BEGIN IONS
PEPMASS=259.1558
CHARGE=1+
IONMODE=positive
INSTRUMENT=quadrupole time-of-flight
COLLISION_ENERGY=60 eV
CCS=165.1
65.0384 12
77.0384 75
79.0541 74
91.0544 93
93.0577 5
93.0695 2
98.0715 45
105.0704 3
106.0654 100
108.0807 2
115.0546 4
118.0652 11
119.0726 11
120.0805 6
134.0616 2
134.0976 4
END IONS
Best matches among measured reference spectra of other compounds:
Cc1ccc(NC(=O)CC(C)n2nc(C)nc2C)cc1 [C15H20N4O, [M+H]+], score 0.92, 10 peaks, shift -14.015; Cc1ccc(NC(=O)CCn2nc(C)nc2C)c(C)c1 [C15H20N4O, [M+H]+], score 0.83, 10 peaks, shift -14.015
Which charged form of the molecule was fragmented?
[M+H]+
Which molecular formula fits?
C14H18N4O
Elemental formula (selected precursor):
C14H19N4O+
Key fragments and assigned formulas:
106.0654 C7H8N+; 98.0715 C4H8N3+; 91.0544 C7H7+; 79.0541 C6H7+; 77.0384 C6H5+
Do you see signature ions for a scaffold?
77.0384 = phenyl
Functional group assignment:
amide; benzene ring
Molecular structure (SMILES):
Cc1ccc(NC(=O)CCn2nc(C)nc2C)cc1
